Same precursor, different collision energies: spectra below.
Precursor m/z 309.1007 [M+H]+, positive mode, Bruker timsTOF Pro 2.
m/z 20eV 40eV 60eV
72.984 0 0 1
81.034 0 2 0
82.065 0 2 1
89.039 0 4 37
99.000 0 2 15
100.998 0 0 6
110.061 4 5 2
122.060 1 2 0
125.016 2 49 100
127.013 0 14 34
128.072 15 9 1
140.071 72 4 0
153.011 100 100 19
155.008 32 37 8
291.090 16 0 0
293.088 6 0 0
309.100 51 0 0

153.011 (C8H6ClO+) rules the low-energy spectrum, and 125.016 (C7H6Cl+) rules the high-energy one.
Exercise: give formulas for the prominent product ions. 291.090 C15H16ClN2O2+, 153.011 C8H6ClO+, 140.071 C7H10NO2+, 128.072 C6H10NO2+, 125.016 C7H6Cl+, 89.039 C7H5+. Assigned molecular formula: C15H17ClN2O3. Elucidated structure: Cc1ccc(C(=O)N2CC3(CC(O)CNC3=O)C2)cc1Cl.
